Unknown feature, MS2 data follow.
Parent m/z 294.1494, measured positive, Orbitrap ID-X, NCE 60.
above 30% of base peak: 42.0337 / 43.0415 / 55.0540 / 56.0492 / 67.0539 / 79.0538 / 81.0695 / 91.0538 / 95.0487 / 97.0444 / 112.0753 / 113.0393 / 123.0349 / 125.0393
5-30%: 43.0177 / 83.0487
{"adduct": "[M+H]+", "formula": "C16H20FNO3", "smiles": "C1COCCC1C1CN(C(=O)COc2cccc(F)c2)C1"}
